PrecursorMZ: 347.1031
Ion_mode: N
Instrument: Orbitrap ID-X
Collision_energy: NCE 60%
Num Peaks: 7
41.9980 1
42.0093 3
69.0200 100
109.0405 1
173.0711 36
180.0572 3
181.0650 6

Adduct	[M+Cl]-
Candidate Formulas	C15H16N6O2 (+0.7 ppm), C7H17F5N6O2 (+1.2 ppm), C10H19F3N6S (-2.2 ppm), C13H29O2PS2 (-3.1 ppm), C10H17ClN10 (+3.5 ppm); 22 CHNOPSFCl formulas within 5 ppm
Formula	C15H16N6O2
Smiles	Cc1cc(=O)[nH]c2cc(NC(=O)CCCn3cnnn3)ccc12
